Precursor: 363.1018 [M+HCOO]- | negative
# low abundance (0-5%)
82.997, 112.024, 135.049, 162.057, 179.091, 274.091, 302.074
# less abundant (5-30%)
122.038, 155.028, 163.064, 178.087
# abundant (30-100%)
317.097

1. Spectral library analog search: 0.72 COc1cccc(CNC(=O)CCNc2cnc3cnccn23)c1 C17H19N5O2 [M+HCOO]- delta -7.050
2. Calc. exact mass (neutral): 318.1038
3. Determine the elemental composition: C16H18N2O3S
4. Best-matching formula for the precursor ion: C17H19N2O5S-
5. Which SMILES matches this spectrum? COc1cccc2c1OCC(NC(=O)NCc1cccs1)C2
6. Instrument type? Bruker timsTOF Pro 2
7. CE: 20/40/60 eV combined
8. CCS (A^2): 191.8
